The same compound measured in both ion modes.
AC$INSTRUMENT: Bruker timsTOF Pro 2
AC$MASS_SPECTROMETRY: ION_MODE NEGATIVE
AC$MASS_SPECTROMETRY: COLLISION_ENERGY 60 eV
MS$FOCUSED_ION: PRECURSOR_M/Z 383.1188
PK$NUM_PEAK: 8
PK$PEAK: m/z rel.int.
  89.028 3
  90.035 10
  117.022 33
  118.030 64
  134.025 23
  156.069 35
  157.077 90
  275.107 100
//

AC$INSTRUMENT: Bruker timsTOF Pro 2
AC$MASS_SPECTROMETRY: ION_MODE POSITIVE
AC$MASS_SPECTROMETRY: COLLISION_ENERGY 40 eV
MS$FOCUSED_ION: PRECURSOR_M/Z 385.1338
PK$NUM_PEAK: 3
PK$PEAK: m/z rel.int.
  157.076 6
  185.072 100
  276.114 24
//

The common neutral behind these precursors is 384.1261 from 383.1188 as [M-H]-; 384.1265 from 385.1338 as [M+H]+.
Formula: C19H20N4O3S
Fragments: from the [M+H]+ precursor, 276.114 C17H14N3O+, 185.072 C11H9N2O+, 157.076 C10H9N2+
Smiles: c1(C(=O)Nc2ccc(S(=O)(=O)N(C)C)cc2)ccc2nc(C)c(C)nc2c1
